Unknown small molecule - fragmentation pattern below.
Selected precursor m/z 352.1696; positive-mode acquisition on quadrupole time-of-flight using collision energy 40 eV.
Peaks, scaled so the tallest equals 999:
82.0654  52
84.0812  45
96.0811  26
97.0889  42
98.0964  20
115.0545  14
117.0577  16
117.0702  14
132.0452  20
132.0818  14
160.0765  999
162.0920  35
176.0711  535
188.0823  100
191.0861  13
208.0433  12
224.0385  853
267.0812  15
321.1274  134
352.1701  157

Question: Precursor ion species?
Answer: [M+H]+
Question: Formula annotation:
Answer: C17H25N3O3S
Question: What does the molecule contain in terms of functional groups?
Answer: lactam; secondary amine; sulfonamide; benzene ring; piperidine
Question: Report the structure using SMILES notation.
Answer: N1(S(=O)(=O)c2ccc(N3CCCC3=O)cc2)CCCC(CNC)C1
